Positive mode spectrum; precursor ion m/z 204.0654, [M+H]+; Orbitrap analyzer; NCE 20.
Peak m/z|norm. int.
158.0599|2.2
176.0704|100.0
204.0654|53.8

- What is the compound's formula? C11H9NO3
- Top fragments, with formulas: 176.0704 C10H10NO2+
- Proposed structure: COc1ccc2nc(C(=O)O)ccc2c1
- Known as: 6-methoxyquinoline-2-carboxylic Acid
